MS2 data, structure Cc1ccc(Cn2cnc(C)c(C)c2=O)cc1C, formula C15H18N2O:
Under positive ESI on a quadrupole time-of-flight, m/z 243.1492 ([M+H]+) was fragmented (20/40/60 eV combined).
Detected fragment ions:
77.0394   7
79.0548   2
91.0546   23
103.0545   5
104.0624   6
115.0547   3
117.0703   5
119.0861   100
125.0712   26
Collision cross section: 161.7
